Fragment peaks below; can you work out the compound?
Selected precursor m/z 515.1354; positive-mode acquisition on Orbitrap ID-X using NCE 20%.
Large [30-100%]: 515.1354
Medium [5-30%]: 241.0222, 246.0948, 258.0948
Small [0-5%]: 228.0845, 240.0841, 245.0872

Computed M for [M+H]+: 515.1354 - 1.0073 = 514.1281
Taking C25H21F3N4O3S from the 268 candidates at 5 ppm (-1.0 ppm error, RDBE 16).
Explained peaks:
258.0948 C15H16NOS+, loss of C10H6F3N3O2
246.0948 C14H16NOS+, loss of C11H6F3N3O2
241.0222 C10H4F3N2O2+, loss of C15H18N2OS
240.0841 C15H14NS+, loss of C10H8F3N3O3
Assign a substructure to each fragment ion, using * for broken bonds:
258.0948 *CC1(c2nc(-c3ccccc3)cs2)CCOCC1
246.0948 *C1(c2nc(-c3ccccc3)cs2)CCOCC1
241.0222 *C(=O)c1cccc(-c2noc(C(F)(F)F)n2)c1
Everything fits n1c(-c2ccccc2)csc1C1(CNC(=O)c2cccc(-c3noc(C(F)(F)F)n3)c2)CCOCC1, a C25H21F3N4O3S molecule.
What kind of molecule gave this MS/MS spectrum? Azoles / Oxadiazoles
